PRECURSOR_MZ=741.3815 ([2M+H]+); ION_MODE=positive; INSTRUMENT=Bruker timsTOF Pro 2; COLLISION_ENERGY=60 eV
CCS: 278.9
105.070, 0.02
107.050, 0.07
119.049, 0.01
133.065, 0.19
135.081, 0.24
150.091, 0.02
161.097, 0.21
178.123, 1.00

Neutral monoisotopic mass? 370.1868. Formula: C19H25F3N2O2. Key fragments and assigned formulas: 178.123 C11H16NO+; 135.081 C9H11O+; 133.065 C9H9O+; 107.050 C7H7O+. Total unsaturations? 7. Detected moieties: urea; benzene ring; trifluoromethyl. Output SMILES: CCOc1ccc(C2CC2NC(=O)NC2CCC(C(F)(F)F)CC2)cc1.
